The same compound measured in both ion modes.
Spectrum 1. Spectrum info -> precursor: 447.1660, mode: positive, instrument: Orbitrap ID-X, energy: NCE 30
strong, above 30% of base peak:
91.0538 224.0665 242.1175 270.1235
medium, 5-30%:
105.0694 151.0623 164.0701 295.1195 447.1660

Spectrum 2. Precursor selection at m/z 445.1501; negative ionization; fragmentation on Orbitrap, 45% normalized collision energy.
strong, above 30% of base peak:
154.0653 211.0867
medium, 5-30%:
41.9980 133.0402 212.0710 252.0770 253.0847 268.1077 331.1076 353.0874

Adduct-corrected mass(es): 446.1587 from 447.1660 as [M+H]+, 446.1574 from 445.1501 as [M-H]-.
Formula	C24H22N4O5
Fragments	from the [M-H]- precursor, 353.0874 C17H13N4O5-, 268.1077 C15H14N3O2-, 252.0770 C14H10N3O2-, 41.9980 CNO-
Smiles	c1ccccc1Cn1c(C(=O)Nc2ccc3c(c2)OCCO3)cc2c(=O)n(C)c(=O)n(C)c21
